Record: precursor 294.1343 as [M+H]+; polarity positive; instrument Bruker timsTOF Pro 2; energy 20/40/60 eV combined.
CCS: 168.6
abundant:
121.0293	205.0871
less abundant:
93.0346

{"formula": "C15H19NO5", "smiles": "CC(NC(=O)c1cccc(OCC2CCCO2)c1)C(=O)O"}
